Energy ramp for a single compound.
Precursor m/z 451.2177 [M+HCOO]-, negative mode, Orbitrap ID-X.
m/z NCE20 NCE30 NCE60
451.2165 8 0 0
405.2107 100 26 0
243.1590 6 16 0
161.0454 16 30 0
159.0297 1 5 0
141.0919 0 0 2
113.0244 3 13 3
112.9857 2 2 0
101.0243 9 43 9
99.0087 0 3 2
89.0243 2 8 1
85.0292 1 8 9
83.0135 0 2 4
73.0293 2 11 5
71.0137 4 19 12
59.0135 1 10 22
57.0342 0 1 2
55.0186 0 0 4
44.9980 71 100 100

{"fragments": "243.1590 C13H23O4-, 161.0454 C6H9O5-, 113.0244 C5H5O3-, 101.0243 C4H5O3-, 73.0293 C3H5O2-, 71.0137 C3H3O2-, 59.0135 C2H3O2-, 44.9980 CHO2-", "formula": "C19H34O9", "class": "Prenol lipids / Terpene glycosides", "smiles": "CC(O)C=CC1(O)C(C)C(O)C(OC2OC(CO)C(O)C(O)C2O)CC1(C)C"}
